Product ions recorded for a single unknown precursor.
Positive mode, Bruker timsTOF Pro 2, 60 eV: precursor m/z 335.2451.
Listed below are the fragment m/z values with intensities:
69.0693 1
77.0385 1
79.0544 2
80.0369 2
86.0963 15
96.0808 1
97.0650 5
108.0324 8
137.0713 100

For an [M+H]+ ion, the uncharged species has mass 335.2451 - 1.0073 = 334.2378 Da.
12 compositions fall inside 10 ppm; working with C18H30N4O2 (+2.8 ppm; RDBE 6).
Interpretation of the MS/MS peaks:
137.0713 C7H9N2O+, loss of C11H22N2O
108.0324 C5H4N2O+, loss of C13H27N2O
97.0650 C6H9O+, loss of C12H22N4O
86.0963 C5H12N+, loss of C13H19N3O2
Fragment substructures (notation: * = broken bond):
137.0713 *C(=O)c1cc(CCC)n[nH]1
108.0324 *Cc1cc(C(*)=O)[nH]n1
97.0650 *CC1(*)CCOCC1
86.0963 *N1CCCCC1
Answer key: N-{[4-(piperidin-1-yl)oxan-4-yl]methyl}-3-propyl-1H-pyrazole-5-carboxamide (C18H30N4O2); SMILES N(CC1(N2CCCCC2)CCOCC1)C(=O)c1cc(CCC)n[nH]1
